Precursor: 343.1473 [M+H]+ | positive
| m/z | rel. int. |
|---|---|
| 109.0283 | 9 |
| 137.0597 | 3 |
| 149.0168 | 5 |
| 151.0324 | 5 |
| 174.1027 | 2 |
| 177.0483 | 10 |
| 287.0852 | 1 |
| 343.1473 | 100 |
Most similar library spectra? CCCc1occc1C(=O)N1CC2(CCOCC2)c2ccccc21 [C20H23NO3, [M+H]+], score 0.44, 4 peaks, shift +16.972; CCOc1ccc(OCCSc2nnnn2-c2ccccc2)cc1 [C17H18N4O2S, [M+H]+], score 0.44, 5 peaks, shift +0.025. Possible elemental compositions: C19H22N2O2S (-0.5 ppm), C9H20F2N8O2S (+0.7 ppm), C15H25ClF2O4 (-2.7 ppm), C14H25F3N2S2 (-3.2 ppm), C10H22N4O9 (+3.9 ppm); 29 CHNOPSFCl formulas within 5 ppm. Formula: C19H22N2O2S. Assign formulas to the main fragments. 177.0483 C9H9N2S+; 151.0324 C7H7N2S+; 149.0168 C7H5N2S+; 109.0283 C6H5O2+. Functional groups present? thioether, benzene ring, imidazole. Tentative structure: CCC(C)Oc1ccc(OCCSc2nc3ccccc3[nH]2)cc1. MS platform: Orbitrap ID-X. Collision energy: NCE 20%.
